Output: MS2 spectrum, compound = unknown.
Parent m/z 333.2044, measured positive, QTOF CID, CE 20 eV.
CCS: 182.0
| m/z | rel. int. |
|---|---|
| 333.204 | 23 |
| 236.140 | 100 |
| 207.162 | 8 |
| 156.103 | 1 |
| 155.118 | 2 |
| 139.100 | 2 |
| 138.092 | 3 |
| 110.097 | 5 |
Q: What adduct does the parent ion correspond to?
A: [M+H]+
Q: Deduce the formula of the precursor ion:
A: C16H25N6O2+
Q: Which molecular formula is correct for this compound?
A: C16H24N6O2
Q: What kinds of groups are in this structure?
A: amide; tertiary amine; piperidine
Q: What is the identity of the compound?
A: 2-{2-[(3,5-dimethyl-1H-1,2,4-triazol-1-yl)methyl]piperidin-1-yl}-N-(3-methyl-1,2-oxazol-5-yl)acetamide
Q: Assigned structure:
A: Cc1cc(NC(=O)CN2CCCCC2Cn2nc(C)nc2C)on1
